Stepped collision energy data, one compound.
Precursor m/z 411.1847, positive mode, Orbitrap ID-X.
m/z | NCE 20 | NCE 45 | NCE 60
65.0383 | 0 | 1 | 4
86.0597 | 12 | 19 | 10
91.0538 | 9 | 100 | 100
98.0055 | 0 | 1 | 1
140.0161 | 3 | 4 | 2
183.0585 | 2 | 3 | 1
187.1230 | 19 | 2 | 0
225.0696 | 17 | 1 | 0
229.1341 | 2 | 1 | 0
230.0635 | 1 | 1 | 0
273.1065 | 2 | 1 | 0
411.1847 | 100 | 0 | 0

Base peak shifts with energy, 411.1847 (C22H27N4O2S+) first, then 91.0538 (C7H7+) at the top of the ramp.
{"adduct": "[M+H]+", "fragments": "187.1230 C12H15N2+; 91.0538 C7H7+; 86.0597 C4H8NO+", "formula": "C22H26N4O2S", "smiles": "c1(C2COCCN2C(=O)CCc2cncs2)c(C)nn(Cc2ccccc2)c1C"}
